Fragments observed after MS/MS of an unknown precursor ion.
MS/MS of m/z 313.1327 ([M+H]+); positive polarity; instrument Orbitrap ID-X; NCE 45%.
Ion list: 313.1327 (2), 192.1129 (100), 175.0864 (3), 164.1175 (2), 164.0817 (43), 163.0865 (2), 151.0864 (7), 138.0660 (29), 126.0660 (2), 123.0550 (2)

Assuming [M+H]+, what neutral mass results? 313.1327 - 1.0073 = 312.1254 Da.
Note: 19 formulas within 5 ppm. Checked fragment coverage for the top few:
C13H20N4O3S -0.6 ppm, 99%
C11H14F2N8O -1.4 ppm, 100%
C8H21ClN8OS +2.1 ppm, 54%
C13H18ClFN6 -3.6 ppm, 54%
Both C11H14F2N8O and C13H20N4O3S rationalize the MS/MS pattern to the same extent, and the correct formula is C13H20N4O3S (-0.6 ppm, RDBE 6).
Explained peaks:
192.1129 C10H14N3O+, loss of C3H7NO2S
164.0817 C8H10N3O+, loss of C5H11NO2S
151.0864 C8H11N2O+, loss of C5H10N2O2S
138.0660 C6H8N3O+, loss of C7H13NO2S
Annotated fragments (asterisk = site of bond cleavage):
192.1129 *C1CCCN(c2nccn(C)c2=O)C1
Assigned: N-[1-(4-methyl-3-oxo-3,4-dihydropyrazin-2-yl)piperidin-3-yl]cyclopropanesulfonamide / C13H20N4O3S / Cn1ccnc(N2CCCC(NS(=O)(=O)C3CC3)C2)c1=O
